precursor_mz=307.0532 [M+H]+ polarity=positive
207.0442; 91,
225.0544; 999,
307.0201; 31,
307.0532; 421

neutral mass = 306.0463
formula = C17H10N2O2S
smiles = O=C(Nc1nccs1)c1cccc2c1C(=O)c1ccccc1-2
name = 9-oxo-N-(1,3-thiazol-2-yl)-9H-fluorene-1-carboxamide
instrument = Orbitrap ID-X
collision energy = NCE 20%
